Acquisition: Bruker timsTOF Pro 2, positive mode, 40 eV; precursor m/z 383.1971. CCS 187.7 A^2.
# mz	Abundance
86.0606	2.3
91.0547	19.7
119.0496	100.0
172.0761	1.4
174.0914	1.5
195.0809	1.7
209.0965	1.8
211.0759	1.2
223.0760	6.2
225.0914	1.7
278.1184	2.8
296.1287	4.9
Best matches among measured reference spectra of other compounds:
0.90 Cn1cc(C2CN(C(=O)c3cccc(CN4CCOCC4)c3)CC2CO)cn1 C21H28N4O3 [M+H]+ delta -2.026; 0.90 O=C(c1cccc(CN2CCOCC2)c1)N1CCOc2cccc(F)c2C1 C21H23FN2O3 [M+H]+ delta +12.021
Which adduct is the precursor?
[M+H]+
Possible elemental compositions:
C22H26N2O4 (+1.5 ppm), C19H33ClF2OS (-2.7 ppm), C14H31ClN6O2S (-5.1 ppm), C21H29F2O2P (+6.5 ppm), C19H28ClFN4O (-9.8 ppm); 73 CHNOPSFCl formulas within 10 ppm
Best-fit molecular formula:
C22H26N2O4
Can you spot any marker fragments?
91.0547 = benzyl/tropylium
Functional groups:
amide; phenol; tertiary amine; benzene ring; morpholine
What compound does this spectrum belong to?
3-(4-{3-[(morpholin-4-yl)methyl]benzoyl}morpholin-2-yl)phenol
What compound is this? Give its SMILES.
O=C(c1cccc(CN2CCOCC2)c1)N1CCOC(c2cccc(O)c2)C1
